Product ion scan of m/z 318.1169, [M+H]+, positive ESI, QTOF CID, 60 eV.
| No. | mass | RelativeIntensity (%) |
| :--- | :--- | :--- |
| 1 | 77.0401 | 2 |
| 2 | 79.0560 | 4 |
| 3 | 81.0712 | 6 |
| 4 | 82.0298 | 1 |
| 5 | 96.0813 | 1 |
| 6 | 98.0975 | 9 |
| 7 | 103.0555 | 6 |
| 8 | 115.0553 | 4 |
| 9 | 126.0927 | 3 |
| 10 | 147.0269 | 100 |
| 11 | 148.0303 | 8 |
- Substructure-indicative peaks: 77.0401 = phenyl
- What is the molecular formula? C17H19NO3S
- Unsaturation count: 9
- What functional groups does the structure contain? carboxylic acid, amide, benzene ring, piperidine, thiophene
- Output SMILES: CC1CCC(C(=O)O)CN1C(=O)Cc1csc2ccccc12
- Proper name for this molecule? 1-[2-(1-benzothiophen-3-yl)acetyl]-6-methylpiperidine-3-carboxylic acid
